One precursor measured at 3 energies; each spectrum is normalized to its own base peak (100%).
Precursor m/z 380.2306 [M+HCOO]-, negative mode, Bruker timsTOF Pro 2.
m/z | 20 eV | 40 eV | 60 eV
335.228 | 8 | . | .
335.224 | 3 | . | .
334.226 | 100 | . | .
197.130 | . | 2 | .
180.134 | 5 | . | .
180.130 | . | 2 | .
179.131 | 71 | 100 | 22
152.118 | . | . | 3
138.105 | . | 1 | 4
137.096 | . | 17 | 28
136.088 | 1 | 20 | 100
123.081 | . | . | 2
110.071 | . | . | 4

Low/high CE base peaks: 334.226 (C17H28N5O2-) / 136.088 (C7H10N3-).
Q: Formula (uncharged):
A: C17H29N5O2
Q: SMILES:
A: CC1CC(CNC(=O)N2CCn3c(C(C)C)nnc3C2C)CCO1
